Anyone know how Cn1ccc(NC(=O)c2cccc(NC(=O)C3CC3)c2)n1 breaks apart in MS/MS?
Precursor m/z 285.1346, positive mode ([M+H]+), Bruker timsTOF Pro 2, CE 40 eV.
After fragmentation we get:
big peaks (>30%) | 160.077 [C10H10NO+], 188.071 [C11H10NO2+], 199.101, 225.078 [C12H9N4O+], 267.124 [C15H15N4O+]
mid-size peaks (5-30%) | 69.034 [C4H5O+], 92.050 [C6H6N+], 115.056, 117.059 [C8H7N+], 124.050 [C5H6N3O+], 132.080 [C9H10N+], 145.055, 171.080, 198.091, 200.084 [C11H10N3O+], 239.130 [C14H15N4+]
CCS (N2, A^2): 172.1
